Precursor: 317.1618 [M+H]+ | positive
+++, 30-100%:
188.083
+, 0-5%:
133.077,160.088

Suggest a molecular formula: C16H20N4O3
Fragment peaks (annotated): 188.083 C10H10N3O+, 160.088 C9H10N3+
Annotation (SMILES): C(=O)(c1c(C)nn2c(C)cc(C)nc12)N1CCC(C)(C(=O)O)C1
MS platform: Bruker timsTOF Pro 2
CE: 40 eV
CCS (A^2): 173.3
